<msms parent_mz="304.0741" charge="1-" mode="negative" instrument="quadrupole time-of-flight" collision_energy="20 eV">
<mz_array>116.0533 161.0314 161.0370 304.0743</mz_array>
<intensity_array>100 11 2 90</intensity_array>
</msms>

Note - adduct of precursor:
[M-H]-
Give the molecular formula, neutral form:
C12H14F3N3OS
SMILES:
O=C(Nc1cccc(C(F)(F)F)n1)N1CCCSCC1
